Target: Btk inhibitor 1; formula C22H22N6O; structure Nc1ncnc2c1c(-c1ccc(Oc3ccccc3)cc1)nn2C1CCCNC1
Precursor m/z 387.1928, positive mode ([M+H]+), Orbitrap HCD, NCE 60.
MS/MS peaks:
55.0543 5 C4H7+
56.0496 24 C3H6N+
65.0386 3 C5H5+
67.0543 2 C5H7+
84.0808 99 C5H10N+
93.0336 2 C6H5O+
111.0442 3
181.0512 2 C10H5N4+
183.0795 6
184.0748 4
209.0463 6 C11H5N4O+
211.0858 2
277.1090 5 C16H13N4O+
287.0935 13 C17H11N4O+
304.1198 100 C17H14N5O+
